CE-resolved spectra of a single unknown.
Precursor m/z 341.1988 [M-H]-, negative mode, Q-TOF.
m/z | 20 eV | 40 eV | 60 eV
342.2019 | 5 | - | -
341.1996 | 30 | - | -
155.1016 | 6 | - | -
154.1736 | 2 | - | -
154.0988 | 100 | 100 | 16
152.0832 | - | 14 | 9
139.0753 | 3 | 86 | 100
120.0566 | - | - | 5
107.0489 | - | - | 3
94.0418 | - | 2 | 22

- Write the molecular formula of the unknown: C19H26N4O2
- Write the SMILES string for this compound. COCCc1cc(NC(=O)NCC2(C)Cc3ccccc3C2)n(C)n1
